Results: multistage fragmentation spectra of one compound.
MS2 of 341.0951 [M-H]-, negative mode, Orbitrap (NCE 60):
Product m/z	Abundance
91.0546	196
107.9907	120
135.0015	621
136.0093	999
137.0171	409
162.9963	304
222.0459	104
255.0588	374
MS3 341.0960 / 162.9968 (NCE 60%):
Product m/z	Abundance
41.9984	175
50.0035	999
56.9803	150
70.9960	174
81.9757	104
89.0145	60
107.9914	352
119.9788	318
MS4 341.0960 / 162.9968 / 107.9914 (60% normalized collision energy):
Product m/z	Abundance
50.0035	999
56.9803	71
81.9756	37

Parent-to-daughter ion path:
C18H17N2O3S-, minus C11H14O2 gives C7H3N2OS-, minus C2HNO gives C5H2NS-
FORMULA: C18H18N2O3S
SMILES: Cc1c(C(=O)OC(C)C)sc(NC(=O)Cc2ccccc2)c1C#N
